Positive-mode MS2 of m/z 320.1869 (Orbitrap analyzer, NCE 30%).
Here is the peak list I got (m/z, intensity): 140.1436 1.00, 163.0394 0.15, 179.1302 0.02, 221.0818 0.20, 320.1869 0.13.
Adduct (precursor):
[M+H]+
Anyone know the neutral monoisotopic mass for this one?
319.1784
Identify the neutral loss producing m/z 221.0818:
C6H13N
Formula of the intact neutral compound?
C18H25NO4
Functional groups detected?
ester; tertiary amine; benzene ring; piperidine
Annotated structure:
CC1CCN(CC(C)OC(=O)c2ccc3c(c2)OCCO3)CC1
